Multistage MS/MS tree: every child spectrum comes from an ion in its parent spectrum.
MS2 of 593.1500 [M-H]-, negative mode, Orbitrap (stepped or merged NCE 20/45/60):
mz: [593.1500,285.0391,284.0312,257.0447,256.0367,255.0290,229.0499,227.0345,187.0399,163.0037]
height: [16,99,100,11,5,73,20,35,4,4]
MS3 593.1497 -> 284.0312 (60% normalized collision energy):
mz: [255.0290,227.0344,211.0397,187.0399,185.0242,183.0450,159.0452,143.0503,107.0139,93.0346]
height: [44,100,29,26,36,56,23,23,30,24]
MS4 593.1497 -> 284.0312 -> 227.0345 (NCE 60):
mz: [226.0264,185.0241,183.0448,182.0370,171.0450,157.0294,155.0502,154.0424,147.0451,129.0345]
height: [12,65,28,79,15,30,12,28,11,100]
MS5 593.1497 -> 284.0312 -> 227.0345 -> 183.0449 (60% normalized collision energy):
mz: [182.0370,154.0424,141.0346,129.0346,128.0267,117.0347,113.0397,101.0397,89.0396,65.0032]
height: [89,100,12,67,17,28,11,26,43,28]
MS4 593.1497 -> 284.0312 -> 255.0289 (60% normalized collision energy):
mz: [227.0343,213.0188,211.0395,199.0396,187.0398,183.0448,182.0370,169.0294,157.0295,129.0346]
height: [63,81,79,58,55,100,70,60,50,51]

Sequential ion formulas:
C27H29O15- -(C12H21O9)-> C15H8O6- -(CHO)-> C14H7O5-
What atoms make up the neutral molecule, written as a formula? C27H30O15
Compound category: Flavonoid glycosides
Which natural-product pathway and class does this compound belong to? Shikimates and Phenylpropanoids / Flavonoids
So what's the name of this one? 3''-O-L-Rhamnopyranosylastragalin
Identify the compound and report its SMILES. CC1OC(OC2C(O)C(CO)OC(Oc3c(-c4ccc(O)cc4)oc4cc(O)cc(O)c4c3=O)C2O)C(O)C(O)C1O
Which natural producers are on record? Peltophorum pterocarpum, Justicia laevilinguis, Justicia comata, Blepharis integrifolia
